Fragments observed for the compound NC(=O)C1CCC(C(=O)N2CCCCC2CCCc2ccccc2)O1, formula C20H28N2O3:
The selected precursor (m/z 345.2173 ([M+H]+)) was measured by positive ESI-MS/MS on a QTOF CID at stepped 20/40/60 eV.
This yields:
84.081 37
86.060 28
91.055 210
97.029 20
105.070 30
117.070 104
131.086 101
202.159 238
204.175 53
230.154 20
272.201 196
300.197 999
328.191 43
345.218 170
CCS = 183.6
